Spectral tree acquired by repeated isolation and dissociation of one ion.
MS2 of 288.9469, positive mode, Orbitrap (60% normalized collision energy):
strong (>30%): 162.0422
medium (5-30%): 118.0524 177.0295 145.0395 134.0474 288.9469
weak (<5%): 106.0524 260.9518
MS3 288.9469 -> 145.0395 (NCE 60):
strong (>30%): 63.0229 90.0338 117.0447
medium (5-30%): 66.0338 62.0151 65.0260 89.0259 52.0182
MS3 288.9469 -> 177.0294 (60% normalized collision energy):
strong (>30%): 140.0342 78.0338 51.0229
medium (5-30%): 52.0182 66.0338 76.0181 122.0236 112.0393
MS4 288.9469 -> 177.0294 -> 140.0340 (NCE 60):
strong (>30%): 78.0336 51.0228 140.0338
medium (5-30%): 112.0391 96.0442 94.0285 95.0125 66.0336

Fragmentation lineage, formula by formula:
C8H6IN2O2+ -(HIO)-> C8H5N2O+
Q: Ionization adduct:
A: [M+H]+
Q: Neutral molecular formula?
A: C8H5IN2O2
Q: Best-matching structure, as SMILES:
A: O=C(O)c1cnc2c(I)c[nH]c2c1
